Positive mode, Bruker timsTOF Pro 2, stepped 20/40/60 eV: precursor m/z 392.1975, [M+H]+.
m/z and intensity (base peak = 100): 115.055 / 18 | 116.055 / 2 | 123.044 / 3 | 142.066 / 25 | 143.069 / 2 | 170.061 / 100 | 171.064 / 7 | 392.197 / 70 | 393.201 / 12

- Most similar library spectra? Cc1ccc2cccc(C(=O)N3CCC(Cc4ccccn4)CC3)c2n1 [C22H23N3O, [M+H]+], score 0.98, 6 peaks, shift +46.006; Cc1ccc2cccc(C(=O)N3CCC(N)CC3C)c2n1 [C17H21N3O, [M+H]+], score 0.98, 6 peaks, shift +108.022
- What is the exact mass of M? 391.1896
- Possible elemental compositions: C23H25N3O3 (+1.6 ppm), C12H28ClF2N7O3 (-2.0 ppm), C18H26ClN7O (+3.8 ppm), C17H26N7O2P (+4.3 ppm), C20H35Cl2NS (+8.9 ppm); 81 CHNOPSFCl formulas within 10 ppm
- What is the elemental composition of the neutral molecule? C23H25N3O3
- Candidate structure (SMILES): c1ccc(C(=O)N2CCC(NC(=O)c3cc(C)oc3C)CC2)c2nc(C)ccc12
